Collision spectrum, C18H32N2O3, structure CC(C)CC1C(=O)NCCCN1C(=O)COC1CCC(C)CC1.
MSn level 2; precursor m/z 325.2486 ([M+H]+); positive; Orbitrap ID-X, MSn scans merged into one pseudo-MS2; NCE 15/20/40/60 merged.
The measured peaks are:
• 116.0707	100% = C5H10NO2+
• 229.1549	85% = C11H21N2O3+
• 201.1598	76% = C10H21N2O2+
• 55.0543	29% = C4H7+
• 88.0393	21% = C3H6NO2+
• 58.0651	12% = C3H8N+
• 325.2487	9% = C18H33N2O3+
• 97.1012	8% = C7H13+
